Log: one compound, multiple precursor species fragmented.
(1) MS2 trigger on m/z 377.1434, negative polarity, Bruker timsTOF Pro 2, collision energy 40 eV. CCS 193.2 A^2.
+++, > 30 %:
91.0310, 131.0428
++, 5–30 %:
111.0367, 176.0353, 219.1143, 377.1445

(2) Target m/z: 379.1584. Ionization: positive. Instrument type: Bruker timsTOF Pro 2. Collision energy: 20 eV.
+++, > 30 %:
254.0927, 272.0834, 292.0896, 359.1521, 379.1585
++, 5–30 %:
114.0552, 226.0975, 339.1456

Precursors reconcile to 378.1507 from 377.1434 as [M-H]-; 378.1511 from 379.1584 as [M+H]+.
{"formula": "C18H20F2N4O3", "fragments": "from the [M-H]- precursor, 219.1143 C12H15N2O2-; 131.0428 C5H5F2N2-; 111.0367 C5H4FN2-", "smiles": "Cc1ccc(NC(=O)c2cn(C)nc2C(F)F)cc1C(=O)N1CCOCC1"}
